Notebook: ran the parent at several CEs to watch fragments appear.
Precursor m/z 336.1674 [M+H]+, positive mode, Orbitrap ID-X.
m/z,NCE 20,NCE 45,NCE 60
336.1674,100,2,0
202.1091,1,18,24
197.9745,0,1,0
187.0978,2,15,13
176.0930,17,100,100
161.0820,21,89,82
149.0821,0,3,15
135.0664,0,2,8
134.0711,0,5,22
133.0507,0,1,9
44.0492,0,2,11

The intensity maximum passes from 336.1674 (C16H18N9+) at low energy to 176.0930 (C8H10N5+) at high energy.
1. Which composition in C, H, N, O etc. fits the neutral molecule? C16H17N9
2. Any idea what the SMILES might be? Cn1cnc2c(N3CCN(c4ccn5nccc5n4)CC3)ncnc21
